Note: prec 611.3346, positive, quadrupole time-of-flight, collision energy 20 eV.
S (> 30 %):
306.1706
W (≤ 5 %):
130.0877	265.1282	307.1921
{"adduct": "[2M+H]+", "formula": "C17H23NO4", "smiles": "CC(C)Oc1cccc(CC(=O)N2CCC(C(=O)O)CC2)c1"}
